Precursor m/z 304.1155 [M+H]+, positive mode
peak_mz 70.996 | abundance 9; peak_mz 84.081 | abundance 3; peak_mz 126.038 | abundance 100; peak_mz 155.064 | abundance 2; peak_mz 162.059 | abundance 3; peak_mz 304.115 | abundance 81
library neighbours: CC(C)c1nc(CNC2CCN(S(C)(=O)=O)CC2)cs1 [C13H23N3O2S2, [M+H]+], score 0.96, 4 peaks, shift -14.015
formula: C12H21N3O2S2
fragments: 126.038 C6H8NS+; 84.081 C5H10N+
rdbe: 4
smiles: CCc1nc(CNC2CCN(S(C)(=O)=O)CC2)cs1
name: N-[(2-ethyl-1,3-thiazol-4-yl)methyl]-1-methanesulfonylpiperidin-4-amine
instrument: Bruker timsTOF Pro 2
collision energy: stepped 20/40/60 eV
ccs: 165.9
